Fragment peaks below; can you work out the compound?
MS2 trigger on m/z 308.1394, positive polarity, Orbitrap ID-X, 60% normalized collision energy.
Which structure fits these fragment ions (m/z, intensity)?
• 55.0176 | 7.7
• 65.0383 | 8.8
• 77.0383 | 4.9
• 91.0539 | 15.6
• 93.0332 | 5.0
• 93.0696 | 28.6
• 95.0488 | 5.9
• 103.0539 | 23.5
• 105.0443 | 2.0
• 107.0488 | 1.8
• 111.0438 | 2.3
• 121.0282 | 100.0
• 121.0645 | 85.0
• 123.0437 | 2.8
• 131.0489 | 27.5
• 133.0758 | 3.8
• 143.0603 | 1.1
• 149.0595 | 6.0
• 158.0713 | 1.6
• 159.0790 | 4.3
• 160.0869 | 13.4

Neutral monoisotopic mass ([M+H]+): 308.1394 - 1.0073 = 307.1321 Da
Formula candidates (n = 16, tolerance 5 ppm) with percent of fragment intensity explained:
C18H17N3O2 +0.2 ppm, 100%
C8H15F2N9O2 +1.5 ppm, 100%
C15H18FN3O3 -3.6 ppm, 100%
Parsimony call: C18H17N3O2 (+0.2 ppm, RDBE 12) beats C8H15F2N9O2, which covers the fragments equally but needs more heteroatom kinds.
Proposed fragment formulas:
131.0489 C9H7O+, loss of C9H11N3O
121.0645 C8H9O+, loss of C10H9N3O
121.0282 C7H5O2+, loss of C11H13N3
103.0539 C8H7+, loss of C10H11N3O2
93.0696 C7H9+, loss of C11H9N3O2
Fragment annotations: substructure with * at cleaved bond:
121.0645 *c1ccccc1OCC
121.0282 *Oc1ccccc1C(*)=O
The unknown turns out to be 2-ethoxy-N-[4-(1H-pyrazol-3-yl)phenyl]benzamide; its formula is C18H17N3O2 and its SMILES is CCOc1ccccc1C(=O)Nc1ccc(-c2ccn[nH]2)cc1.
